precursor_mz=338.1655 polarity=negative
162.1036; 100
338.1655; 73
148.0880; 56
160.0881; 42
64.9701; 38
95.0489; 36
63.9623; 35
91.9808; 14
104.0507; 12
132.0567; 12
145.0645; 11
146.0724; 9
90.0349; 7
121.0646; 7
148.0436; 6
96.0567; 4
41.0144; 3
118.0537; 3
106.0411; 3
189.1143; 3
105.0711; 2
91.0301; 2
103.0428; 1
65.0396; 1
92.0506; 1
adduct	[M-H]-
neutral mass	339.1729
candidate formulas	C15H25N5O2S (-0.4 ppm), C13H19F2N9 (-1.1 ppm), C12H23F2N5O4 (+2.8 ppm), C12H26FN5O3S (-3.7 ppm); 15 CHNOPSFCl formulas within 5 ppm
formula	C15H25N5O2S
groups	sulfonamide, piperidine, pyrrolidine
smiles	Cc1nc(C2CN(S(=O)(=O)N3CCCCC3)CC2C2CC2)n[nH]1
instrument	Orbitrap ID-X, MSn scans merged into one pseudo-MS2
collision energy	merged NCE 20/40/45/60
